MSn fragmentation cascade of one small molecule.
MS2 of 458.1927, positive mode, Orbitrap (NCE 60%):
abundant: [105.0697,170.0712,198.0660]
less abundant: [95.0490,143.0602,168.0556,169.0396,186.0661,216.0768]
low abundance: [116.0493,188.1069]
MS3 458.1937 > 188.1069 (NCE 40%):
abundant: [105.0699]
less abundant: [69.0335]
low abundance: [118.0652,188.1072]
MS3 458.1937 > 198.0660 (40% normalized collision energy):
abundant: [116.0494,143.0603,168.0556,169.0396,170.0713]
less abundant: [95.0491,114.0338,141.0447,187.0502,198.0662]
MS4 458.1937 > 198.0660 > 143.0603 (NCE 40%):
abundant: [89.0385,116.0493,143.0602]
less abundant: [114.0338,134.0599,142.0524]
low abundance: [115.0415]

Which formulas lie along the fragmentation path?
C24H24N7O3+ -(C12H10N6O2)-> C12H14NO+
ADDUCT: [M+H]+
FORMULA: C24H23N7O3
SMILES: O=C(Cn1cnc2c(nnn2-c2ccccc2)c1=O)NCc1ccccc1CN1CCCC1=O
